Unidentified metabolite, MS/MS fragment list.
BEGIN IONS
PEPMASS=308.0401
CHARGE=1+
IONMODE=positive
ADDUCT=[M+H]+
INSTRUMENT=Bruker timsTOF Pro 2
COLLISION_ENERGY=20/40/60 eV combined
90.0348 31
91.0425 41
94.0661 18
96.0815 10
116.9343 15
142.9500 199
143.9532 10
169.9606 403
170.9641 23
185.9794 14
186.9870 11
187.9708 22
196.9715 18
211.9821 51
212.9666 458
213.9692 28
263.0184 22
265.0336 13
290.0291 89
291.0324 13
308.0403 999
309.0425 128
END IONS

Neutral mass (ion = [M+H]+): 308.0401 - 1.0073 = 307.0328 Da.
Elemental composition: C13H14BrN3O, +2.6 ppm, RDBE 8.
Main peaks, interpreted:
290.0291 C13H13BrN3+, loss of water (H2O)
212.9666 C7H6BrN2O+, loss of C6H9N
169.9606 C6H5BrN+, loss of C7H10N2O
91.0425 C6H5N+, loss of C7H10BrN2O
90.0348 C6H4N+, loss of C7H11BrN2O
Which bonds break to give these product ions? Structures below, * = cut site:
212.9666 *C(=O)Nc1ccc(Br)c(C)n1
169.9606 *c1ccc(Br)c(C)n1
91.0425 *c1ccc(*)c(C)n1
90.0348 *c1ccc(*)c(C)n1
Output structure Cc1nc(NC(=O)C2(C#N)CCCC2)ccc1Br, formula C13H14BrN3O.
